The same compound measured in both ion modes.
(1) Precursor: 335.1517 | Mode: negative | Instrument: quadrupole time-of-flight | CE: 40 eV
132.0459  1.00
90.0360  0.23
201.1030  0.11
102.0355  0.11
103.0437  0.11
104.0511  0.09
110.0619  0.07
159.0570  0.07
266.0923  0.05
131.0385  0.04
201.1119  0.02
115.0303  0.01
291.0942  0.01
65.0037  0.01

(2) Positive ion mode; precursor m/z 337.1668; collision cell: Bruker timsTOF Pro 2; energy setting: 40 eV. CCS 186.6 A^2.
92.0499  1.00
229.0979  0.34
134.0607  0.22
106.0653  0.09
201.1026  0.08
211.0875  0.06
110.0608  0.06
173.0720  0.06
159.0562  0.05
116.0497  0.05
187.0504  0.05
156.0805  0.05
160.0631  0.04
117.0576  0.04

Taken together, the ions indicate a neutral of 336.1590 from 335.1517 as [M-H]-, 336.1595 from 337.1668 as [M+H]+.
{"formula": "C19H20N4O2", "fragments": "from the [M-H]- precursor, 266.0923 C15H12N3O2-; 201.1030 C12H13N2O-; 159.0570 C9H7N2O-; 90.0360 C6H4N-", "smiles": "Cc1cccnc1NC(=O)c1cc(C2CC2)nc2onc(CCC)c12"}
